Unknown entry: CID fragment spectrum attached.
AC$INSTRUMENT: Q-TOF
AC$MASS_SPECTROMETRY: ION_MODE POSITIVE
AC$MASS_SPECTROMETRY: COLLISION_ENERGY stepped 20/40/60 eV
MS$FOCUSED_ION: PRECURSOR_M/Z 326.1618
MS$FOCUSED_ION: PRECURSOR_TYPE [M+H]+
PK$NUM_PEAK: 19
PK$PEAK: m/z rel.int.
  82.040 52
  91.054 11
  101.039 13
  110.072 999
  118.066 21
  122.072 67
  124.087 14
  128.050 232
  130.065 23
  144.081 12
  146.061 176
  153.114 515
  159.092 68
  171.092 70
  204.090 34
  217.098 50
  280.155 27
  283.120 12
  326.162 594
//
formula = C17H19N5O2
smiles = CN(Cc1nnc2n1CCC2)C(=O)C1CC(=O)Nc2ccccc21
